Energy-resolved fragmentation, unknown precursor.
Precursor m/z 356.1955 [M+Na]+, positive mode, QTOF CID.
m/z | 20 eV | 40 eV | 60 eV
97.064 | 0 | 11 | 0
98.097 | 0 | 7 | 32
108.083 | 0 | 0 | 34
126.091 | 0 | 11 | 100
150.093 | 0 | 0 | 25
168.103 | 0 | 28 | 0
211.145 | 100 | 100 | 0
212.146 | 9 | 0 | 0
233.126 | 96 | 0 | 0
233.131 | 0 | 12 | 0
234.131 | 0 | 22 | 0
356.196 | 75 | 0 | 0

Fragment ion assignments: 233.126 C11H18N2NaO2+, 168.103 C9H14NO2+, 150.093 C9H12NO+, 126.091 C7H12NO+, 98.097 C6H12N+, 97.064 C6H9O+
Formula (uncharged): C18H27N3O3
Structure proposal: O=C(NC1CC1)C(O)C1CCN(Cc2noc3c2CCCC3)CC1
